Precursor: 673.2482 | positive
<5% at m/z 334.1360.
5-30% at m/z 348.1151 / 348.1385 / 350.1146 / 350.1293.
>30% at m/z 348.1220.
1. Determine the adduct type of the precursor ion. [2M+Na]+
2. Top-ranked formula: C14H20ClN5O2
3. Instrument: Bruker timsTOF Pro 2
4. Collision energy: 40 eV
5. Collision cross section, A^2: 231.5
